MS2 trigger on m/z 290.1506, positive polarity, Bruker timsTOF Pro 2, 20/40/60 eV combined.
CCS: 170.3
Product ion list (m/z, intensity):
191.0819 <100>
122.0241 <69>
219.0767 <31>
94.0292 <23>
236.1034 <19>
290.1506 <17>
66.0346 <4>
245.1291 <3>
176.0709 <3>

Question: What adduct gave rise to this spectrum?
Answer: [M+H]+
Question: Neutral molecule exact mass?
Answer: 289.1426
Question: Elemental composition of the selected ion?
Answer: C15H20N3O3+
Question: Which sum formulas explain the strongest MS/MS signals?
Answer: 236.1034 C11H14N3O3+, 219.0767 C11H11N2O3+, 191.0819 C10H11N2O2+, 122.0241 C6H4NO2+, 94.0292 C5H4NO+
Question: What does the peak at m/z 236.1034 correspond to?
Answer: C11H14N3O3+
Question: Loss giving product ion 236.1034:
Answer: C4H6
Question: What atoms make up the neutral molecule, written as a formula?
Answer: C15H19N3O3
Question: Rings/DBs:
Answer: 8
Question: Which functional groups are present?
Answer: amide; pyridine; pyrrolidine
Question: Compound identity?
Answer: 1-(2-cyclobutoxypyridine-4-carbonyl)pyrrolidine-2-carboxamide
Question: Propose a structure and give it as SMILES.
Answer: NC(=O)C1CCCN1C(=O)c1ccnc(OC2CCC2)c1
